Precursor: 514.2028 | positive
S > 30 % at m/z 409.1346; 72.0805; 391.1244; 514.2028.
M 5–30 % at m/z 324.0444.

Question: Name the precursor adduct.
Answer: [M+H]+
Question: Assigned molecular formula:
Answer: C27H27N7O2S
Question: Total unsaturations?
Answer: 18
Question: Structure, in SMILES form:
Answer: Cc1cnc(CNC(=O)c2c(=O)c3ccc(N4CCCN(C)CC4)nc3n3c2sc2ccccc23)cn1
Question: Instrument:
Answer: Orbitrap ID-X
Question: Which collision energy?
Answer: NCE 20/30/60 merged
